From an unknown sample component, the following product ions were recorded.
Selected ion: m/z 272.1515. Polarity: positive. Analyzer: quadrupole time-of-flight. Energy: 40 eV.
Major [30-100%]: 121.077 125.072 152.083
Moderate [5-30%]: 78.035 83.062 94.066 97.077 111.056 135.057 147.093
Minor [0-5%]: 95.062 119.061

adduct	[M+H]+
neutral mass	271.1433
precursor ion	C14H18N5O+
fragments	152.083 C7H10N3O+; 147.093 C9H11N2+; 121.077 C7H9N2+; 111.056 C5H7N2O+; 78.035 C5H4N+
formula	C14H17N5O
rdbe	9
groups	aniline nitrogen; pyridine; piperazine
smiles	Cn1ccnc(N2CCN(c3ccccn3)CC2)c1=O
